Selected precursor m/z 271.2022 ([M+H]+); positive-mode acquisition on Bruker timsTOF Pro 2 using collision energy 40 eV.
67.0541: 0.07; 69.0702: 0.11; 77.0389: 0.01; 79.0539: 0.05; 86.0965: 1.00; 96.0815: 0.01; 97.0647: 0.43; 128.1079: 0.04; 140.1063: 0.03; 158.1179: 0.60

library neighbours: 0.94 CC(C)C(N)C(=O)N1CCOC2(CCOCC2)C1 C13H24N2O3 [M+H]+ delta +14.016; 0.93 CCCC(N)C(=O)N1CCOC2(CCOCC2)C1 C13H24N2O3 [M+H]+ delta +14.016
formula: C14H26N2O3
groups: amide, primary amine, morpholine
smiles: CCCCC(N)C(=O)N1CCOC2(CCOCC2)C1
